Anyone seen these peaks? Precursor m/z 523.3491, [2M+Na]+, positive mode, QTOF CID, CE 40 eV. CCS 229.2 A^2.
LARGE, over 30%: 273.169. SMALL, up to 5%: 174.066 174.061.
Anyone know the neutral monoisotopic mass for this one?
250.1794
Determine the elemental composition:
C13H22N4O
Annotated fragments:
273.169 C13H22N4NaO+
Translate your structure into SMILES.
CC1CCN(C(=O)NCCCn2cccn2)CC1
